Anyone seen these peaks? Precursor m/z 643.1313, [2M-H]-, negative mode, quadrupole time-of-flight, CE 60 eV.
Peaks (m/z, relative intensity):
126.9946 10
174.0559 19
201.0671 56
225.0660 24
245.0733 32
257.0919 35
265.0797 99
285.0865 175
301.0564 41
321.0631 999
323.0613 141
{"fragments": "265.0797 C13H11F2N2O2-; 245.0733 C13H10FN2O2-; 201.0671 C11H9N2O2-", "formula": "C13H14ClF3N2O2", "rdbe": "6", "smiles": "O=C(NC1CCN(CC(F)(F)F)C1)c1cc(O)ccc1Cl"}
